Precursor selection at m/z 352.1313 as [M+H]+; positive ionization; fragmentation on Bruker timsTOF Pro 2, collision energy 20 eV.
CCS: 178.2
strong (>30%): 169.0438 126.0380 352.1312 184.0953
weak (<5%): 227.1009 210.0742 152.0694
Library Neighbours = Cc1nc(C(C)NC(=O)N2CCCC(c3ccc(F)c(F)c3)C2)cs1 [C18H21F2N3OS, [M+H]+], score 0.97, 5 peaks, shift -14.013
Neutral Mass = 351.1228
Formula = C14H20F3N3O2S
Precursor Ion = C14H21F3N3O2S+
Rdbe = 5
Smiles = O(C)C1(C(F)(F)F)CCN(C(=O)NC(C)c2csc(C)n2)CC1
